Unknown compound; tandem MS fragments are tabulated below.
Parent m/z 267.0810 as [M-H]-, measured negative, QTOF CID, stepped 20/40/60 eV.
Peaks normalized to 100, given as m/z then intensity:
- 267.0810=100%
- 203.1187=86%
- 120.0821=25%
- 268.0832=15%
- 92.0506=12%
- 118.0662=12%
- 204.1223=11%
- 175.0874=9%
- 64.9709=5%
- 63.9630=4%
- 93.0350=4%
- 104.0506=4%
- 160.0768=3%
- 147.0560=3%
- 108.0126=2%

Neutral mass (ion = [M-H]-): 267.0810 + 1.0073 = 268.0883 Da.
Mass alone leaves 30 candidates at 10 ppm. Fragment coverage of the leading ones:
C12H16N2O3S +0.4 ppm, 87%
C9H17FN2O4S -3.8 ppm, 73%
C7H11F3N6O2 -4.8 ppm, 38%
C12H13FN2O4 +8.7 ppm, 38%
Consensus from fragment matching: C12H16N2O3S (+0.4 ppm error, RDBE 6).
Explained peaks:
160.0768 C10H10NO-, loss of C2H5NO2S
120.0821 C8H10N-, loss of C4H5NO3S
118.0662 C8H8N-, loss of C4H7NO3S
104.0506 C7H6N-, loss of C5H9NO3S
92.0506 C6H6N-, loss of C6H9NO3S
64.9709 HO2S-, loss of C12H14N2O
63.9630 O2S-, loss of C12H15N2O
Structural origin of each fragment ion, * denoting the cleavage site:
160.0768 *c1ccc(C(=O)NC2CC2)cc1
All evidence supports C12H16N2O3S with the connectivity O=S(=O)(NCC)c1ccc(C(=O)NC2CC2)cc1.
